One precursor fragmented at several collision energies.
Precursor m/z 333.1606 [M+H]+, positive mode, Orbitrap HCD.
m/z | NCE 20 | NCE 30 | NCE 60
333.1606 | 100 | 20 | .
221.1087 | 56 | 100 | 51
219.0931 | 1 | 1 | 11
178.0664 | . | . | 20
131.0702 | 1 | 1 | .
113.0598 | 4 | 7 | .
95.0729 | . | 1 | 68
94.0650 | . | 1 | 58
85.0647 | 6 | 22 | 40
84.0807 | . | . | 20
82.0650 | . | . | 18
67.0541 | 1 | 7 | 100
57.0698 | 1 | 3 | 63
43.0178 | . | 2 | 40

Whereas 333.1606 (C18H22FN2O3+) is the most intense fragment under gentle conditions, 67.0541 (C5H7+) prevails under harsh ones.
FRAGMENTS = 221.1087 C12H14FN2O+; 219.0931 C12H12FN2O+; 178.0664 C10H9FNO+; 95.0729 C6H9N+; 94.0650 C6H8N+; 85.0647 C5H9O+; 84.0807 C5H10N+; 82.0650 C5H8N+
FORMULA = C18H21FN2O3
SMILES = O=C(C1CCCOC1)N1CCC(c2noc3cc(F)ccc23)CC1
